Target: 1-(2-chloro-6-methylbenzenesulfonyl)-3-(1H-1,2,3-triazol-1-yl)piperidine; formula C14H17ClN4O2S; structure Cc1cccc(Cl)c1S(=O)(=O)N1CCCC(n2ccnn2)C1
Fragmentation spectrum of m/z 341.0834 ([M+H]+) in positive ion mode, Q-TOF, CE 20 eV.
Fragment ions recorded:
125.0162 (3)
188.9783 (7) "C7H6ClO2S+"
218.0046 (20) "C8H9ClNO2S+"
272.0512 (100) "C12H15ClNO2S+"
341.0838 (8) "C14H18ClN4O2S+"
